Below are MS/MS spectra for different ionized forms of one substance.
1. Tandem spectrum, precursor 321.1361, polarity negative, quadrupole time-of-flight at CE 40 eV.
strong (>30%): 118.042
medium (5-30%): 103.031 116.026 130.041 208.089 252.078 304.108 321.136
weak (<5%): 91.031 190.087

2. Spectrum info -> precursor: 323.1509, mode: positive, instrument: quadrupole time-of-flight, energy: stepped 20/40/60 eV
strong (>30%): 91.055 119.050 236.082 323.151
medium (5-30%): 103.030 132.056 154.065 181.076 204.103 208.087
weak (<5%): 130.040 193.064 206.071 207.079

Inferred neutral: 322.1434 from 321.1361 as [M-H]-; 322.1436 from 323.1509 as [M+H]+
Question: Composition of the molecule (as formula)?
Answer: C18H18N4O2
Question: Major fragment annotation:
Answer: from the [M+H]+ precursor, 236.082 C14H10N3O+; 181.076 C12H9N2+; 132.056 C7H6N3+; 119.050 C8H7O+; 91.055 C7H7+
Question: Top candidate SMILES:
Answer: N#Cc1ccc(NCc2cccc(C(=O)N3CCOCC3)c2)nc1
